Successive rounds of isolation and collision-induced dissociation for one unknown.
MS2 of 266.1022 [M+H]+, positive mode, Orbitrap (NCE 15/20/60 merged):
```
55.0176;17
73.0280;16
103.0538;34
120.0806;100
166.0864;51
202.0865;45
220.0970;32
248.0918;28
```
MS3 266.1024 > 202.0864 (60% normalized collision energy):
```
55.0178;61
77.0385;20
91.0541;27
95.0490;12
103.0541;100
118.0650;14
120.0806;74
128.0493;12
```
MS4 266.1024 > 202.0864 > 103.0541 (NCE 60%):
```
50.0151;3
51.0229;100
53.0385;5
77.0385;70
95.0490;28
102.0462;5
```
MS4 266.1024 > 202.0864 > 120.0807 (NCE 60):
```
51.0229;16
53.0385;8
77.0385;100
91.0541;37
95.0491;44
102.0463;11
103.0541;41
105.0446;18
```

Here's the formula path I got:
C13H16NO5+ -(CH4O3)-> C12H12NO2+ -(C4H5NO2)-> C8H7+
C13H16NO5+ -(CH4O3)-> C12H12NO2+ -(C4H2O2)-> C8H10N+
{"formula": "C13H15NO5", "name": "Succinic acid L-phenylalanine", "smiles": "O=C(O)CCC(=O)NC(Cc1ccccc1)C(=O)O"}
